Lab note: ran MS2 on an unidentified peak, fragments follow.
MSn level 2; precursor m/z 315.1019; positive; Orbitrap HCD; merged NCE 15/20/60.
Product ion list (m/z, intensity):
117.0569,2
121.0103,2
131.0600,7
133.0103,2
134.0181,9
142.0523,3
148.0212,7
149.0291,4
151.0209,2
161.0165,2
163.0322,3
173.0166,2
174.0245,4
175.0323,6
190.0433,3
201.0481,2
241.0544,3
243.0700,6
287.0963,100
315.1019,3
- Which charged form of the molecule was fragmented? [M+H]+
- Propose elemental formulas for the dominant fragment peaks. 175.0323 C9H7N2S+; 174.0245 C9H6N2S+
- What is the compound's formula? C14H14N6OS
- RDBE: 11
- Structure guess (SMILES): c1cc(-c2csc(N3CCOCC3)n2)cc(-n2cnnn2)c1
